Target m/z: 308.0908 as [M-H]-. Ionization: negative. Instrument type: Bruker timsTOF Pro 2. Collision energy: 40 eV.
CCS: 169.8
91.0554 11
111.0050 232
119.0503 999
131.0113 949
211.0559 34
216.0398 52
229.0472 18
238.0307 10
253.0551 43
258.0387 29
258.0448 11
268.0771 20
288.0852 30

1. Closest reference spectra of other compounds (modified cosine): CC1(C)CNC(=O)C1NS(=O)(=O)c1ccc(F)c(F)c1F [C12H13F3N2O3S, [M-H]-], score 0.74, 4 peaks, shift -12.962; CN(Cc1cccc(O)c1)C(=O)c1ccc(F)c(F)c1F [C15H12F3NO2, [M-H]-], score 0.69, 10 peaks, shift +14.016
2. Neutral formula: C16H14F3NO2
3. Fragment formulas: 131.0113 C6H2F3-, 119.0503 C8H7O-, 111.0050 C6HF2-
4. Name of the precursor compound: 2,3,4-trifluoro-N-[1-(3-hydroxyphenyl)ethyl]-N-methylbenzamide
5. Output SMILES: CC(c1cccc(O)c1)N(C)C(=O)c1ccc(F)c(F)c1F
